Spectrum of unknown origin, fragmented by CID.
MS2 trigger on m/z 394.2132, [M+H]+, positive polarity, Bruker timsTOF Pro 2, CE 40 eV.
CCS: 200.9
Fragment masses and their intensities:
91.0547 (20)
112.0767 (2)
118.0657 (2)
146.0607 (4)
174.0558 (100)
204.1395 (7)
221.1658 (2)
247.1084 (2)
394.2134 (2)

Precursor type [M+H]+; M(neutral) = 394.2132 - 1.0073 = 393.2059 Da.
There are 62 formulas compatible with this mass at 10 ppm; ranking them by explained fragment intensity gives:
C20H28FN3O4 -1.2 ppm, 99%
C23H27N3O3 +1.7 ppm, 99%
C17H28N7O2P +4.4 ppm, 99%
C16H24FN9O2 +5.7 ppm, 98%
Parsimony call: C23H27N3O3 (+1.7 ppm, RDBE 12) beats C20H28FN3O4, which covers the fragments equally but needs more heteroatom kinds.
Major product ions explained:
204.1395 C13H18NO+, loss of C10H10N2O2
174.0558 C10H8NO2+, loss of C13H20N2O
146.0607 C9H8NO+, loss of C14H20N2O2
91.0547 C7H7+, loss of C16H21N3O3; benzyl/tropylium
These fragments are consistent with N-[(4-benzyl-1,4-oxazepan-2-yl)methyl]-2-oxo-1,2,3,4-tetrahydroquinoline-6-carboxamide, C23H27N3O3 (O=C1CCc2cc(C(=O)NCC3CN(Cc4ccccc4)CCCO3)ccc2N1).
